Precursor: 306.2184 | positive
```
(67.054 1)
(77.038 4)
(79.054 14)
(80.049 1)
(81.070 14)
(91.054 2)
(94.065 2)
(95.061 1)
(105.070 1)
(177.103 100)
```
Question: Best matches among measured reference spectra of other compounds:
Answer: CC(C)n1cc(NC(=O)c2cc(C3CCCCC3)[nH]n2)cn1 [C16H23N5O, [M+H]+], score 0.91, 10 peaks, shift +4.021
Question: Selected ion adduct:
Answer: [M+H]+
Question: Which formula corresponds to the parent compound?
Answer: C17H27N3O2
Question: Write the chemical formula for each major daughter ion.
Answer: 177.103 C10H13N2O+, 81.070 C6H9+, 79.054 C6H7+
Question: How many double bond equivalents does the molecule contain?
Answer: 6
Question: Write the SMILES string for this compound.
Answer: COC1CCC(NC(=O)c2cc(C3CCCCC3)n[nH]2)CC1
Question: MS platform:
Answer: Bruker timsTOF Pro 2
Question: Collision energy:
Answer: 60 eV
Question: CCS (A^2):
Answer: 184.4
